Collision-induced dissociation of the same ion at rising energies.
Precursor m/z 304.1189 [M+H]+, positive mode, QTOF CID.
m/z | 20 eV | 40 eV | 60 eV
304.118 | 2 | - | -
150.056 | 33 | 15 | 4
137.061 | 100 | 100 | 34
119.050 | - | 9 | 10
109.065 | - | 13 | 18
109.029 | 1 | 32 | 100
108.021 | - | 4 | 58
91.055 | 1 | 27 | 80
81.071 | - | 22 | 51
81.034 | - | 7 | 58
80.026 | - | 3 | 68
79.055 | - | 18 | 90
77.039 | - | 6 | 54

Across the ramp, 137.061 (C8H9O2+) is the base peak at the low end and 109.029 (C6H5O2+) at the high end.
- MolecularFormula: C16H17NO5
- Translate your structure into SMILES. CCCc1occc1C(=O)Nc1ccc(C(=O)O)cc1OC
